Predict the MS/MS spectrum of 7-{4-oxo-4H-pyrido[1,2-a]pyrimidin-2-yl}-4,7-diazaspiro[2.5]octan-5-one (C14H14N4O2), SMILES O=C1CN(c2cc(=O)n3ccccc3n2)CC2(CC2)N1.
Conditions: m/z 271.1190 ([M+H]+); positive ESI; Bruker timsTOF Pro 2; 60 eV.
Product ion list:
78.0342 (999)
80.0497 (117)
95.0609 (54)
105.0458 (52)
107.0609 (115)
118.0534 (34)
119.0610 (57)
120.0561 (47)
121.0402 (56)
145.0405 (125)
146.0478 (135)
174.0667 (352)
